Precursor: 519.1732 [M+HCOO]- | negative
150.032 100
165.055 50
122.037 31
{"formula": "C21H30O12", "fragments": "165.055 C9H9O3-, 150.032 C8H6O3-, 122.037 C7H6O2-", "class": "Organic oxygen compounds > Organooxygen compounds > Carbohydrates and carbohydrate conjugates", "smiles": "O1C(C)C(O)C(O)C(O)C1OCC1OC(Oc2ccc(C(C)=O)cc2OC)C(O)C(O)C1O", "name": "2-methoxy-4-acetylphenol 1-O-alpha-rhamnopyranosyl-(1''->6')-beta-glucopyranoside", "instrument": "Orbitrap ID-X, MSn scans merged into one pseudo-MS2", "collision_energy": "merged NCE 15/20/40/60"}
